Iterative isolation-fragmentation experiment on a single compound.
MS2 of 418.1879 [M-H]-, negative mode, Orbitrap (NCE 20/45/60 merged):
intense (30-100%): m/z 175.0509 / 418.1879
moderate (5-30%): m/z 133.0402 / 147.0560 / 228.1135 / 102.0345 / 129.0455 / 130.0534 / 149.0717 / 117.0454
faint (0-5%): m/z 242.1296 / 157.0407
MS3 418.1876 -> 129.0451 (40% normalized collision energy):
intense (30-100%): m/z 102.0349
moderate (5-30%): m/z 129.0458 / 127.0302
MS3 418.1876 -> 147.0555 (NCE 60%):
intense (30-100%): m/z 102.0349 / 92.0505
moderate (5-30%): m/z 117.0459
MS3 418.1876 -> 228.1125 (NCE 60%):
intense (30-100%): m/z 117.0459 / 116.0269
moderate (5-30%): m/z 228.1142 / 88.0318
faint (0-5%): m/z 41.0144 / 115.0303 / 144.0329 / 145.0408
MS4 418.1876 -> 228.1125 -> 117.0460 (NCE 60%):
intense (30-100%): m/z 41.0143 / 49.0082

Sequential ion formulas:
C23H24N5O3- -(C15H19N3O3)-> C8H5N2-
C23H24N5O3- -(C15H17N3O2)-> C8H7N2O-
C23H24N5O3- -(C10H10N2O2)-> C13H14N3O- -(C6H9NO)-> C7H5N2-
What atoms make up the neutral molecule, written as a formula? C23H25N5O3. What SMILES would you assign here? CC(=O)Nc1ccc(NC(=O)Cn2nc(C(=O)N3CCCCC3)c3ccccc32)cc1. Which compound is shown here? N-(4-ACETAMIDOPHENYL)-2-[3-(PIPERIDINE-1-CARBONYL)-1H-INDAZOL-1-YL]ACETAMIDE.
